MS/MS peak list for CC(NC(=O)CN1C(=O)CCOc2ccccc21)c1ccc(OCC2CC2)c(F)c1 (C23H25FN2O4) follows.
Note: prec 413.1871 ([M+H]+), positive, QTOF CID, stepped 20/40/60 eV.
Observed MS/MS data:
Mass: 91.0544 109.0460 111.0613 122.0605 139.0558 176.0705 193.1027 204.0658
rel. int.: 0.10 0.05 0.05 0.07 1.00 0.10 0.63 0.11
label: [C7H7+] [C7H6F+] [C7H8F+] [C7H8NO+] [C8H8FO+] [C10H10NO2+] [C12H14FO+] [C11H10NO3+]
